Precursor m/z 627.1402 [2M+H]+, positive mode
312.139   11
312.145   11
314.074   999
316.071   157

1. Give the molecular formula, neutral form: C11H15N5O2S2
2. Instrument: Bruker timsTOF Pro 2
3. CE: 20 eV
4. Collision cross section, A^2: 229.4
